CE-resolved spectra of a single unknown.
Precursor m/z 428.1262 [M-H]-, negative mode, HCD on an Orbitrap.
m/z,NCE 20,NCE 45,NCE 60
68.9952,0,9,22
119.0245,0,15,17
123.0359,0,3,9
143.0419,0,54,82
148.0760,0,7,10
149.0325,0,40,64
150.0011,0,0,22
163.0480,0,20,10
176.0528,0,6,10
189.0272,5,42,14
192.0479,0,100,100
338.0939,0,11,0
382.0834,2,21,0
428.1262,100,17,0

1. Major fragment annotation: 382.0834 C17H15F3N3O2S-; 338.0939 C16H15F3N3S-; 163.0480 C6H6F3N2-; 149.0325 C5H4F3N2-; 143.0419 C6H5F2N2-; 119.0245 C6H3N2O-; 68.9952 CF3-
2. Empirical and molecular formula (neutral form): C19H22F3N3O3S
3. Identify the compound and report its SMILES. CCOC(=O)c1c(NC(=O)Cn2nc(C(F)(F)F)cc2C)sc2c1CCC(C)C2
